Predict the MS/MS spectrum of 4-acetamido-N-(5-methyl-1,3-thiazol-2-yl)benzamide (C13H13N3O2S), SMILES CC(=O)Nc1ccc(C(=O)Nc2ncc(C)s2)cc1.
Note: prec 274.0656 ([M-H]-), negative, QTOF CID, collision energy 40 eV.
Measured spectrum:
#mz,Relative intensity
202.062,999
159.057,303
134.061,208
117.046,94
113.019,77
159.043,67
92.050,56
112.010,40
160.053,37
CCS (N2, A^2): 167.8
